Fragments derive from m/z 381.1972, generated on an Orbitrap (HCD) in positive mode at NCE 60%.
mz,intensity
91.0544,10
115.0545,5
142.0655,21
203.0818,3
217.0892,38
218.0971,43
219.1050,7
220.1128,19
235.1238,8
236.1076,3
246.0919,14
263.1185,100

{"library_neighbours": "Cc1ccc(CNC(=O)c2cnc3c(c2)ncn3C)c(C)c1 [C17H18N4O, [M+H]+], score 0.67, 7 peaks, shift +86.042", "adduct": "[M+H]+", "candidate_formulas": "C24H29O2P (-1.6 ppm), C26H24N2O (+2.8 ppm), C16H22F2N8O (+3.8 ppm); 32 CHNOPSFCl formulas within 5 ppm", "formula": "C26H24N2O", "class": "Phenylquinolines", "groups": "amide, benzene ring, pyridine", "smiles": "c1(C)c(-c2ccccc2)nc2ccccc2c1C(=O)NC(CC)c1ccccc1"}
